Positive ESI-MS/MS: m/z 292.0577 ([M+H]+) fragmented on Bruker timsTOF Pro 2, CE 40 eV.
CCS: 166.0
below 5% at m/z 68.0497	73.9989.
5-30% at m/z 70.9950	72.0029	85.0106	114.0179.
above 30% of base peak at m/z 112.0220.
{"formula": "C13H13N3OS2", "smiles": "CCc1cc2c(=O)n(Cc3nc(C)cs3)cnc2s1"}
